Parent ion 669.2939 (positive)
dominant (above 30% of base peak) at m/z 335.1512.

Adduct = [2M+H]+
Formula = C19H18N4O2
Instrument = Bruker timsTOF Pro 2
Collision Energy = 20 eV
Ccs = 252.6
